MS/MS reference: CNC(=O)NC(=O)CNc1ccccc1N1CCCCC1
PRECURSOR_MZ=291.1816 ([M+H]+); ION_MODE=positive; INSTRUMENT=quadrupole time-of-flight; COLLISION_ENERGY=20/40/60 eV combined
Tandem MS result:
260.140:100[C14H18N3O2+] 189.139:33[C12H17N2+] 173.108:22[C11H13N2+] 119.061:21[C7H7N2+] 133.077:10[C8H9N2+] 145.077:8[C9H9N2+] 176.131:8[C11H16N2+] 132.070:7[C8H8N2+]
